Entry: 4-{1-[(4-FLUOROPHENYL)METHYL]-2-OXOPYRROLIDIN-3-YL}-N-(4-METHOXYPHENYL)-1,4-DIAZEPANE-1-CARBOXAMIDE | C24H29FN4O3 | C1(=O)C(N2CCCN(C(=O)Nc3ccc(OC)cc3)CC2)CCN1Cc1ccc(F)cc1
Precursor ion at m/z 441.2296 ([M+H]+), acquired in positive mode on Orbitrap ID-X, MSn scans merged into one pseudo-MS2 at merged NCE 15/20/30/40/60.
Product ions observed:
318.161 / 4 <C17H21FN3O2+>, 308.141 / 2, 292.182 / 100 <C16H23FN3O+>, 290.130 / 4 <C15H17FN3O2+>, 249.140 / 4 <C14H18FN2O+>, 235.124 / 6 <C13H16FN2O+>, 233.109 / 3 <C13H14FN2O+>, 138.071 / 5 <C8H9FN+>, 127.123 / 42 <C7H15N2+>, 109.045 / 48 <C7H6F+>, 86.096 / 6 <C5H12N+>, 84.081 / 8 <C5H10N+>, 83.029 / 4, 72.081 / 5 <C4H10N+>, 70.065 / 3 <C4H8N+>, 58.065 / 17 <C3H8N+>, 56.049 / 2 <C3H6N+>
